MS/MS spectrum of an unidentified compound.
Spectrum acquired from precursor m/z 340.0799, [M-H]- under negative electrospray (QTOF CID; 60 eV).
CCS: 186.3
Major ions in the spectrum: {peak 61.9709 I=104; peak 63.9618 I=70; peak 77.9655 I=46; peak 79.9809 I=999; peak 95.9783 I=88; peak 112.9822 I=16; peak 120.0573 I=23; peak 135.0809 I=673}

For [M-H]- the neutral molecule weighs 340.0799 + 1.0073 = 341.0872.
10 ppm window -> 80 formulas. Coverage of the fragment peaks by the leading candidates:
C14H19N3O3S2 +1.2 ppm, 100%
C11H20FN3O4S2 -2.2 ppm, 100%
C9H14F3N7O2S -2.9 ppm, 100%
Candidate C14H19N3O3S2 preferred (+1.2 ppm, RDBE 7); candidates such as C11H20FN3O4S2 achieve the same coverage only with more heteroatom kinds.
Explaining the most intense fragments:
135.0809 C9H11O-, loss of C5H7N3O2S2
79.9809 H2NO2S-, loss of C14H16N2OS
77.9655 NO2S-, loss of C14H18N2OS
63.9618 O2S-, loss of C14H18N3OS
61.9709 NOS-, loss of C14H18N2O2S
Substructures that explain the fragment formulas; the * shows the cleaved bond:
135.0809 *Oc1ccccc1C(C)C
79.9809 *S(N)(=O)=O
77.9655 *S(N)(=O)=O
Result: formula C14H19N3O3S2, SMILES CC(C)c1ccccc1OCCNc1ncc(S(N)(=O)=O)s1
